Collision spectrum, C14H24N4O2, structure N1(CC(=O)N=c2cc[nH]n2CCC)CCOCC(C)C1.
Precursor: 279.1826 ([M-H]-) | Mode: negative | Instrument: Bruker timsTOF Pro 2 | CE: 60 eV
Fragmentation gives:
mz:
82.042,94.042,108.021,81.035,136.052
norm. int.:
100,14,6,4,2
Collision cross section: 170.9
